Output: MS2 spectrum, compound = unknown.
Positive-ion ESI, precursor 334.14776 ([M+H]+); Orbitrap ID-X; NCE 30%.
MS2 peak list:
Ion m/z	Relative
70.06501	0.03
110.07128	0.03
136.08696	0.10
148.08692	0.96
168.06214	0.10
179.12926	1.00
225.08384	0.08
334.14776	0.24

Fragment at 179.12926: C9H15N4+
Product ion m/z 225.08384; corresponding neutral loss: C5H7N3
Predicted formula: C16H17F2N5O
What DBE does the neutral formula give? 10
Key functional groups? aniline nitrogen, urea, benzene ring, aryl fluoride
Connectivity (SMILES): Cc1ccc(N2CC(N(C)C(=O)Nc3c(F)cccc3F)C2)nn1
